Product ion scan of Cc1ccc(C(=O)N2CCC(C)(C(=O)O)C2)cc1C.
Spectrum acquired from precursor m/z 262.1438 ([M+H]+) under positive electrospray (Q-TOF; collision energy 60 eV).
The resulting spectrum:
105.0702  100, 77.0385  83, 79.0542  70, 103.0545  48, 133.0655  16.
